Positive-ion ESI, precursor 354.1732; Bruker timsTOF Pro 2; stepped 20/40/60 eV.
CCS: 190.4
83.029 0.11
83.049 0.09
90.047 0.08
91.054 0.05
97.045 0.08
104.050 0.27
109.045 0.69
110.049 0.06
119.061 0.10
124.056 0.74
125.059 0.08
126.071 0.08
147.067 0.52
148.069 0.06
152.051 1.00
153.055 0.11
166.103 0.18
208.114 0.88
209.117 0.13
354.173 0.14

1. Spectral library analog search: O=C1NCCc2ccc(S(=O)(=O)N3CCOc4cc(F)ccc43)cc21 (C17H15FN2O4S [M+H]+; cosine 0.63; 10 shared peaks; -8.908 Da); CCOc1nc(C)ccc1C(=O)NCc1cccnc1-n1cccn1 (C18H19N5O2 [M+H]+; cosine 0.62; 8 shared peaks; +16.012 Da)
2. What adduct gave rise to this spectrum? [M+H]+
3. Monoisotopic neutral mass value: 353.1652
4. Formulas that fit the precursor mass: C19H20FN5O (+2.1 ppm), C15H28FNO5S (-3.7 ppm), C20H29Cl2N (-5.0 ppm), C22H19N5 (+5.3 ppm); 45 CHNOPSFCl formulas within 10 ppm
5. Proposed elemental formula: C19H20FN5O
6. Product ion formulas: 208.114 C12H15FNO+, 152.051 C8H7FNO+, 147.067 C7H7N4+, 124.056 C7H7FN+, 109.045 C7H6F+
7. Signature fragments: 109.045 = fluorobenzyl
8. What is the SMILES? Cc1ccc(F)cc1NC(=O)C(C(C)C)n1nnc(-c2ccccc2)n1
